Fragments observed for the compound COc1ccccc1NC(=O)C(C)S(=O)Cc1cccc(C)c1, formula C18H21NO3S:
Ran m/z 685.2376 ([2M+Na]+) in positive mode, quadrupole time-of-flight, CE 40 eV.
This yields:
158.0702: 7;
170.0579: 5 C9H9NNaO+;
177.0352: 6 C8H10NaOS+;
200.0684: 34 C10H11NNaO2+;
354.1139: 100 C18H21NNaO3S+
CCS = 261.4
